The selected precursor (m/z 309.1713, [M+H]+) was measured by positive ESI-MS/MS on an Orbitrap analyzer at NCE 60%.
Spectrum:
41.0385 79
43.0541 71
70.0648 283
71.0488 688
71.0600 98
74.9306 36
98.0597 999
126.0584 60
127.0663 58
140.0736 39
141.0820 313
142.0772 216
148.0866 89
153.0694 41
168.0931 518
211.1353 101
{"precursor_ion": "C15H22FN4O2+", "formula": "C15H21FN4O2", "groups": "amide; aniline nitrogen; piperazine; pyrimidine; aryl fluoride", "smiles": "CCc1ncnc(N2CCN(C(=O)C3CCCO3)CC2)c1F"}
